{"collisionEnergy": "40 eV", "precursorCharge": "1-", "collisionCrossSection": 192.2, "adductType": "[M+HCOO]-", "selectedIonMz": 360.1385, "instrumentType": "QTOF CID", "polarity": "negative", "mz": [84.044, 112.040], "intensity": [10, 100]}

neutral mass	315.1394
formula	C14H19F2N3O3
fragments	112.040 C5H6NO2-, 84.044 C4H6NO-
smiles	CNC(=O)C1CC(=O)N(C2CN(C(=O)C3CC(F)(F)C3)C2)C1
name	1-[1-(3,3-difluorocyclobutanecarbonyl)azetidin-3-yl]-N-methyl-5-oxopyrrolidine-3-carboxamide
